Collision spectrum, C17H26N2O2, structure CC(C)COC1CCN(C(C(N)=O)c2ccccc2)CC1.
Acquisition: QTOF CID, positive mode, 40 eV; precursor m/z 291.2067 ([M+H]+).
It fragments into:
{"productMz": [79.0554, 84.0820, 91.0553, 106.0660, 118.0659, 120.0818, 131.0867, 134.0607, 160.1126, 172.1125, 190.1234, 246.1859], "intensity": [12, 7, 22, 100, 3, 3, 8, 27, 9, 9, 27, 16], "ion": ["C6H7+", "C5H10N+", "C7H7+", "C7H8N+", "C8H8N+", "C8H10N+", "C10H11+", "C8H8NO+", "C11H14N+", "C12H14N+", "C12H16NO+", "C16H24NO+"]}
